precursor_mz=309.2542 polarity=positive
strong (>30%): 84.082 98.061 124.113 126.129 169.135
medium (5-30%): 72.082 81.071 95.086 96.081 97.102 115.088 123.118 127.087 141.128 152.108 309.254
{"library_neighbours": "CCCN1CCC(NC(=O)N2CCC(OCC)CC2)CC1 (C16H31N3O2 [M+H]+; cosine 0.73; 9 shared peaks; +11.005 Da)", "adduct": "[M+H]+", "candidate_formulas": "C18H32N2O2 (+1.8 ppm), C13H33ClN6 (+4.5 ppm), C13H30F2N6 (-10.0 ppm); 7 CHNOPSFCl formulas within 10 ppm", "formula": "C18H32N2O2", "rdbe": "4", "groups": "urea", "smiles": "CC(C)(CNC(=O)N(CC1CC1)C1CCC1)C1CCOCC1", "instrument": "Bruker timsTOF Pro 2", "collision_energy": "40 eV", "ccs": "176.7"}
